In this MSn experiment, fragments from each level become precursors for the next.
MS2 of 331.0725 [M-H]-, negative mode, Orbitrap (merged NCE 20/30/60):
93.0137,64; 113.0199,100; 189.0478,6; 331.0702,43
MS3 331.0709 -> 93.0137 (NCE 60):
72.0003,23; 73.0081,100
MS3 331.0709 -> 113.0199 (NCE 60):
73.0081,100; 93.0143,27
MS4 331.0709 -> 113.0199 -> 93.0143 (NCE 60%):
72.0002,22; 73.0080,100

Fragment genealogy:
C17H13F2N2OS- -(C11H11FN2OS)-> C6H2F-
{"formula": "C17H14F2N2OS", "smiles": "c1(C(=O)Nc2sc3c(c2C#N)CC(C)CC3)c(F)cccc1F"}
